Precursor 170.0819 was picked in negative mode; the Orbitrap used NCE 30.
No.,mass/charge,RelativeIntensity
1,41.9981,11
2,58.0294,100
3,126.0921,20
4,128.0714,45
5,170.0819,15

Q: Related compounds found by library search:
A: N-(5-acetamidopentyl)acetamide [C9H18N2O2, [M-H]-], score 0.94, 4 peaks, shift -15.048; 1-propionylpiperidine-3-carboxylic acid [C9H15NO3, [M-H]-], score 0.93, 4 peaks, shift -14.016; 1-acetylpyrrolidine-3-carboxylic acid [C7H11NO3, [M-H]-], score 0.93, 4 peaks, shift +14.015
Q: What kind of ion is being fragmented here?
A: [M-H]-
Q: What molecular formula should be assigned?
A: C8H13NO3
Q: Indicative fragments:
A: 41.9981 = cyanate
Q: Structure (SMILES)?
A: C1N(C(C)=O)CCC1(C)C(=O)O
